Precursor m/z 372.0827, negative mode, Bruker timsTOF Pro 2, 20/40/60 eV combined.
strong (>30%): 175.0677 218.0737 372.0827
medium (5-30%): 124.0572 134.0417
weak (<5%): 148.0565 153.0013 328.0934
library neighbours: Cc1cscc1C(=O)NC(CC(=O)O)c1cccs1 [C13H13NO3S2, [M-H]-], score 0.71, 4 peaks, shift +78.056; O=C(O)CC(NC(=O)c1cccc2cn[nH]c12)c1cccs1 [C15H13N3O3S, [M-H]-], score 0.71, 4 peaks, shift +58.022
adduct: [M-H]-
formula: C18H16FN3O3S
fragments: 218.0737 C11H9FN3O-; 175.0677 C10H8FN2-
smiles: c1cn(-c2ccc(F)cc2C)nc1C(=O)NC(CC(=O)O)c1ccsc1
